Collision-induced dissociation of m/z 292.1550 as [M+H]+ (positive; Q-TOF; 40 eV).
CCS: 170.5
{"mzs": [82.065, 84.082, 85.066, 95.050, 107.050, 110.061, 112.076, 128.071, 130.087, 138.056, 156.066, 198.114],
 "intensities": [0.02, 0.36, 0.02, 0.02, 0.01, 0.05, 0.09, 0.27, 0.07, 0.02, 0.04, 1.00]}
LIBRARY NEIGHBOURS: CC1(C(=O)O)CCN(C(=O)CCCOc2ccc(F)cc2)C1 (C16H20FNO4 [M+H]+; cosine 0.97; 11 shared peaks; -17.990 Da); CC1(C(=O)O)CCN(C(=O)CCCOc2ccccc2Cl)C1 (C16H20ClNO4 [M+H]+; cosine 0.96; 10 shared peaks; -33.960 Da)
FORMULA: C16H21NO4
GROUPS: carboxylic acid, amide, benzene ring, pyrrolidine
SMILES: CC1(C(=O)O)CCN(C(=O)CCCOc2ccccc2)C1
NAME: 3-methyl-1-(4-phenoxybutanoyl)pyrrolidine-3-carboxylic acid
